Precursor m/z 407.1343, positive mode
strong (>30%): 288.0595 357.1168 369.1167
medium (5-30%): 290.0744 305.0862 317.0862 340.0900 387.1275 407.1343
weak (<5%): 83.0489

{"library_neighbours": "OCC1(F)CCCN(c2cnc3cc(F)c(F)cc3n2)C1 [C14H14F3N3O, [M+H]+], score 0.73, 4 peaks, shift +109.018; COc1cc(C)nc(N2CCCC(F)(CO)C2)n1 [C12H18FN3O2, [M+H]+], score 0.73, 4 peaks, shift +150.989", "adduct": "[M+H]+", "neutral_mass": "406.1264", "formula": "C22H19FN4OS", "neutral_losses": "FH (hydrogen fluoride) to 387.1275", "groups": "alcohol, benzene ring, pyridine, pyrrolidine, thiophene, pyrimidine", "smiles": "OCC1(F)CCN(c2nc(-c3ccccn3)nc3scc(-c4ccccc4)c23)C1", "instrument": "Orbitrap ID-X", "collision_energy": "NCE 45"}
